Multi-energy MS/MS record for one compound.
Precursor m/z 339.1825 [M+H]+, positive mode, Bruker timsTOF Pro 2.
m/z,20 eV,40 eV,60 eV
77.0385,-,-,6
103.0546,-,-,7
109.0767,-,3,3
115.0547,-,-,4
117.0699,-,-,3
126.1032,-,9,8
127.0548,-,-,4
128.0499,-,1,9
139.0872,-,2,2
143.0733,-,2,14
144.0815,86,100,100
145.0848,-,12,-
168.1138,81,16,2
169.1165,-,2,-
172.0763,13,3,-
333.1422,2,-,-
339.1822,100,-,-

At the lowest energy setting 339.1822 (C19H23N4O2+) is the base peak; at the highest, 144.0815 (C10H10N+) is.
Q: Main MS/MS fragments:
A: 172.0763 C11H10NO+; 168.1138 C8H14N3O+; 144.0815 C10H10N+; 143.0733 C10H9N+
Q: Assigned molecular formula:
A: C19H22N4O2
Q: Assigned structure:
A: Cc1nc(C2CCCN(C(=O)Cc3cn(C)c4ccccc34)C2)no1
